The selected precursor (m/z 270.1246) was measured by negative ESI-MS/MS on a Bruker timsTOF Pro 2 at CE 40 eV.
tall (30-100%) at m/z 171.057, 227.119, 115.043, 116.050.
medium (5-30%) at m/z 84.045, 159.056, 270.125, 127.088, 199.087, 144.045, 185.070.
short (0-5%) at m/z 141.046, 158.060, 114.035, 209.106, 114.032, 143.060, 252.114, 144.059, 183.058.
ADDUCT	[M-H]-
FORMULA	C15H17N3O2
GROUPS	amide, benzene ring, indole, pyrrolidine
SMILES	CC1CN(C(=O)c2ccc3cc[nH]c3c2)CC1C(N)=O
NAME	(3S,4S)-1-(1H-indole-6-carbonyl)-4-methylpyrrolidine-3-carboxamide
